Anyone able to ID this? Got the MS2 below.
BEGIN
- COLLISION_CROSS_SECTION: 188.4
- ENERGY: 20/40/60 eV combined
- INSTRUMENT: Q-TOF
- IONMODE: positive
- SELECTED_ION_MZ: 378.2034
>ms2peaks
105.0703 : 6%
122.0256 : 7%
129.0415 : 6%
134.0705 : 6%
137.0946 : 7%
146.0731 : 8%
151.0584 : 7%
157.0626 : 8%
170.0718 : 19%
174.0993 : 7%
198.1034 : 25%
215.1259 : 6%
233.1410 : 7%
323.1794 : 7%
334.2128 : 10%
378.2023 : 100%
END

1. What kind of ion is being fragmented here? [M+H]+
2. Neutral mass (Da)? 377.1964
3. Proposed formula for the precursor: C20H24N7O+
4. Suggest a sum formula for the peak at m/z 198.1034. C12H12N3+
5. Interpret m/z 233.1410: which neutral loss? C8H7N3
6. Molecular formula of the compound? C20H23N7O
7. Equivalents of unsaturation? 13
8. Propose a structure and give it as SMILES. CNC(=O)c1nc(C)c(C)c(N2CCC(Nc3nccc4cccnc34)C2)n1
